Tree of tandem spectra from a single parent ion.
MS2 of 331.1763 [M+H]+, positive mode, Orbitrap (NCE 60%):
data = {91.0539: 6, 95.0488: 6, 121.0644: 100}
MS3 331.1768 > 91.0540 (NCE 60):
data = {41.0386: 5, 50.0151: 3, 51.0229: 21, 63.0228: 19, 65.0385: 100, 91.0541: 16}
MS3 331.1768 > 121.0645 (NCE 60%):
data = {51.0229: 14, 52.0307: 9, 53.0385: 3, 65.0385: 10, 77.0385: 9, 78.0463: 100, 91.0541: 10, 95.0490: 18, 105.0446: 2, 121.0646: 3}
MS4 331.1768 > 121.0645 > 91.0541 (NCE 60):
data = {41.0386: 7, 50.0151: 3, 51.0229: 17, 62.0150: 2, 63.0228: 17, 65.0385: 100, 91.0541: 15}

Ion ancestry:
C17H23N4O3+ -(C10H16N4O3)-> C7H7+
C17H23N4O3+ -(C9H14N4O2)-> C8H9O+ -(CH2O)-> C7H7+
Question: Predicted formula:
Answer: C17H22N4O3
Question: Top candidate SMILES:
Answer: COc1ccc(Cn2ccc(NC(=O)N3CCOC(C)C3)n2)cc1
